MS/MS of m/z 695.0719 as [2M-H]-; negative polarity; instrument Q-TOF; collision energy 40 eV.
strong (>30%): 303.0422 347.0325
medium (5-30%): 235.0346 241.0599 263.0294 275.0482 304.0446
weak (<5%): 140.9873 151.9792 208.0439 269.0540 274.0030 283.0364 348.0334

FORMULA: C13H11F3N2O4S
GROUPS: carboxylic acid, amide, furan, thiazole, trifluoromethyl
SMILES: CCC(NC(=O)c1cc(C(=O)O)co1)c1nc(C(F)(F)F)cs1
